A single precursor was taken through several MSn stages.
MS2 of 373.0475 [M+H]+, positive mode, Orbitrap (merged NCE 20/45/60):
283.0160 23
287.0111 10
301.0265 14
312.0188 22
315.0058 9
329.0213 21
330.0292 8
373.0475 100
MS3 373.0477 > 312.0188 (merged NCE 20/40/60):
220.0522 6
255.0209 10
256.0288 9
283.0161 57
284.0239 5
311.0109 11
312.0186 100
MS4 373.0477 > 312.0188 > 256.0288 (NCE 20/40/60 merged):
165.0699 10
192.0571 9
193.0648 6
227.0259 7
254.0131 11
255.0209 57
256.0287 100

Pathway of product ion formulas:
C19H14ClO6+ -(C2H5O2)-> C17H9ClO4+ -(C2O2)-> C15H9ClO2+
{"formula": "C19H13ClO6", "np_class": "Polyketides / Xanthones", "smiles": "COc1c(Cl)ccc2oc3cc4c(c(OC)c3c(=O)c12)C1C=COC1O4", "name": "Austocystin A", "reported_from": "Aspergillus ustus"}
